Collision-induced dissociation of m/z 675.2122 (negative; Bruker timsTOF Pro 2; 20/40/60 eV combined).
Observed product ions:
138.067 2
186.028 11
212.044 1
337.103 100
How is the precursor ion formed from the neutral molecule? [2M-H]-. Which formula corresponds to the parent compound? C14H13F3N6O. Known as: 2-[4-(5-oxo-2,5-dihydro-1H-1,2,4-triazol-3-yl)piperidin-1-yl]-6-(trifluoromethyl)pyridine-3-carbonitrile. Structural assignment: N#Cc1ccc(C(F)(F)F)nc1N1CCC(c2nc(=O)[nH][nH]2)CC1.
